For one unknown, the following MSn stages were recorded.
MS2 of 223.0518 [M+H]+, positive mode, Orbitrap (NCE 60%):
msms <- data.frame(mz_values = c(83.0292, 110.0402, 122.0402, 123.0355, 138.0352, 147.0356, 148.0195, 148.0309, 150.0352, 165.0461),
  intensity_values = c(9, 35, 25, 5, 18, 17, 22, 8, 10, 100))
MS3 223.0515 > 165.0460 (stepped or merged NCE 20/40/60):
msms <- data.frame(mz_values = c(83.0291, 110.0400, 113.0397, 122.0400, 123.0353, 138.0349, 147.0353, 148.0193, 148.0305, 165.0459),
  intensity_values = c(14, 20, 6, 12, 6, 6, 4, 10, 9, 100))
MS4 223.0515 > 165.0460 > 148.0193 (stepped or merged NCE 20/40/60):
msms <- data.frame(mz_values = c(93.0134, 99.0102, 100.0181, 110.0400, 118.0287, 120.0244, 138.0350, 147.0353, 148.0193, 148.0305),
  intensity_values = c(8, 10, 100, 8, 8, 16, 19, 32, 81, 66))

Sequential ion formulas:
C10H8FN2O3+ -(C2H2O2)-> C8H6FN2O+ -(H3N)-> C8H3FNO+
FORMULA: C10H7FN2O3
SMILES: c1(F)ccc2ncn(CC(=O)O)c(=O)c2c1
